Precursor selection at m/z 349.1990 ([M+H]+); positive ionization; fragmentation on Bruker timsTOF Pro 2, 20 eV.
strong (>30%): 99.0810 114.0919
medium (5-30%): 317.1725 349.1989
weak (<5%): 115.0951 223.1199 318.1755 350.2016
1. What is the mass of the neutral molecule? 348.1910
2. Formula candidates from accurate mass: C16H24N6O3 (+2.1 ppm), C14H26F2N6S (+2.7 ppm), C21H26F2O2 (+4.7 ppm), C13H28N6O3S (-7.6 ppm); 37 CHNOPSFCl formulas within 10 ppm
3. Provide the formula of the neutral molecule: C16H24N6O3
4. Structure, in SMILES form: C(CN1CCOCC1)n1cc(-c2nc(C3(OC)CCCC3)no2)nn1
